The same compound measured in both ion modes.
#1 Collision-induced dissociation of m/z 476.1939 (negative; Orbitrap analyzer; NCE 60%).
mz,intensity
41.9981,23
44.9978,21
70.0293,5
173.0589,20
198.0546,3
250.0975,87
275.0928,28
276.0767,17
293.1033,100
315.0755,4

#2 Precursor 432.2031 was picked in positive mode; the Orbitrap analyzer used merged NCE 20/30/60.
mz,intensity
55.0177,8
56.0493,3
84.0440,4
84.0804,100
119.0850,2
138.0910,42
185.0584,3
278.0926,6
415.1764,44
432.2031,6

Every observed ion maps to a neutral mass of 431.1957 from 476.1939 as [M+HCOO]-; 431.1958 from 432.2031 as [M+H]+.
Formula: C24H25N5O3
Fragments: from the [M+HCOO]- precursor, 293.1033 C16H13N4O2-; 276.0767 C16H10N3O2-; 250.0975 C15H12N3O-; 173.0589 C9H7N3O-; 41.9981 CNO-
Name: Btk inhibitor 2
Smiles: N1(C(=O)C=C)CCCC(n2nc(-c3ccc(Oc4ccccc4)cc3)c(C(N)=O)c2N)C1
